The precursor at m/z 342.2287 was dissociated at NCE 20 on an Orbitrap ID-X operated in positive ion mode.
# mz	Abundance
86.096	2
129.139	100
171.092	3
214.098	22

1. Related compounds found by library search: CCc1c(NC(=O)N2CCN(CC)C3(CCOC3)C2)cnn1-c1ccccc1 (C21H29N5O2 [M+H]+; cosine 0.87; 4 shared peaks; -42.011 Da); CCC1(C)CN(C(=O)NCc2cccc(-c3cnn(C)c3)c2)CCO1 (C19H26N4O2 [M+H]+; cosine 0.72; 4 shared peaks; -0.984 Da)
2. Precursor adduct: [M+H]+
3. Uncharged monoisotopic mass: 341.2216
4. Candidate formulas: C19H27N5O (-0.4 ppm), C11H29ClFN9 (-1.2 ppm), C11H31N7O3S (+1.5 ppm), C16H33F2NO2S (+4.2 ppm); 9 CHNOPSFCl formulas within 5 ppm
5. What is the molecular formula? C19H27N5O
6. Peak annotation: 214.098 C12H12N3O+, 171.092 C11H11N2+, 129.139 C7H17N2+
7. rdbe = 9
8. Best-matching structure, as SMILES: CC1(C)CN(C(=O)NCc2ccccc2Cn2cccn2)CCCN1
